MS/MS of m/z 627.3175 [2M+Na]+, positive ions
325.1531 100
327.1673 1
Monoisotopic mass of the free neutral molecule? 302.1630
Which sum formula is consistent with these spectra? C17H22N2O3
Which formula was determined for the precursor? C34H44N4NaO6+
Exercise: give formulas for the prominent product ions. 325.1531 C17H22N2NaO3+
Instrument: Bruker timsTOF Pro 2
CE: 20/40/60 eV combined
CCS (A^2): 237.9
